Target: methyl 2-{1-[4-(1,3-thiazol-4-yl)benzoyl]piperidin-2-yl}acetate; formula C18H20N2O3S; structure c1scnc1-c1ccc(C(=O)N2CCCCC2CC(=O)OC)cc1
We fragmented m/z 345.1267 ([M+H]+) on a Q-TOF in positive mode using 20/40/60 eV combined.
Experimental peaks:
low abundance: 162.019 271.090 [C15H15N2OS+]
less abundant: 89.039 [C7H5+] 116.050 [C8H6N+] 133.011 190.014 313.101 [C17H17N2O2S+] 345.127 [C18H21N2O3S+]
abundant: 160.022 [C9H6NS+] 188.017 [C10H6NOS+]
CCS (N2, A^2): 182.6
